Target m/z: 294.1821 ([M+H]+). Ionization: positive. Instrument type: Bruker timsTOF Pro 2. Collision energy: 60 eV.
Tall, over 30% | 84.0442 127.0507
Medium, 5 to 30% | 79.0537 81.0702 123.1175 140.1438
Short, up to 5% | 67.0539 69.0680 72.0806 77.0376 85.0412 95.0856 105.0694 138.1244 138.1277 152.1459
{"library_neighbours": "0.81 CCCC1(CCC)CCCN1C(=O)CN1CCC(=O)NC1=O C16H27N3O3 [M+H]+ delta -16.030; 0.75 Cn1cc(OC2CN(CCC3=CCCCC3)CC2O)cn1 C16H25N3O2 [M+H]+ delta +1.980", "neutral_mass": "293.1739", "formula": "C15H23N3O3", "smiles": "CC1(C)CN(C(=O)CN2CCC(=O)NC2=O)C2CCCC21", "name": "rac-1-{2-[(3aR,6aR)-3,3-dimethyl-octahydrocyclopenta[b]pyrrol-1-yl]-2-oxoethyl}-1,3-diazinane-2,4-dione"}
